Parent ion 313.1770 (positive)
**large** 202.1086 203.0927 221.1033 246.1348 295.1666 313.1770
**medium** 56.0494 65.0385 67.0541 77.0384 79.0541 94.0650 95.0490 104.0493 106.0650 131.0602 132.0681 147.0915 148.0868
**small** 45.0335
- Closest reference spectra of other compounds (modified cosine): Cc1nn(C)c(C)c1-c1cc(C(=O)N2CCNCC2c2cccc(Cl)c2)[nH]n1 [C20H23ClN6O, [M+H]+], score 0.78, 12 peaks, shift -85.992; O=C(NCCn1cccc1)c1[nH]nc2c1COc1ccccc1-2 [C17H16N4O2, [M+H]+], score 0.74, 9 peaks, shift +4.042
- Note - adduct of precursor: [M+H]+
- Candidate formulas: C16H20N6O (-0.4 ppm), C8H22ClFN10 (-1.4 ppm), C14H30FO2PS (+2.9 ppm); 16 CHNOPSFCl formulas within 5 ppm
- Proposed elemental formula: C16H20N6O
- Major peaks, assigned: 295.1666 C16H19N6+, 246.1348 C12H16N5O+, 203.0927 C10H11N4O+, 202.1086 C10H12N5+, 94.0650 C6H8N+, 79.0541 C6H7+, 77.0384 C6H5+, 56.0494 C3H6N+
- What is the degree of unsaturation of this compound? 10
- Resolved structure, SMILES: Cc1nn(C)c(C)c1-c1cc(C(=O)NCCn2cccc2)[nH]n1
- MS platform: Orbitrap ID-X, MSn scans merged into one pseudo-MS2
- Energy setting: NCE 20/30/40/60 merged
